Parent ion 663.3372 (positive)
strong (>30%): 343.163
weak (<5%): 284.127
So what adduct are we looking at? [2M+Na]+. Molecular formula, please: C17H24N2O4. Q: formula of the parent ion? C34H48N4NaO8+. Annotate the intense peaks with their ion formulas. 343.163 C17H24N2NaO4+; 284.127 C17H18NO3+. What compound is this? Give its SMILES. CCOc1ccc(CC(=O)N2CCCC(O)(CC(N)=O)C2)cc1. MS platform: Bruker timsTOF Pro 2. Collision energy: 20/40/60 eV combined. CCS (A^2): 246.8.
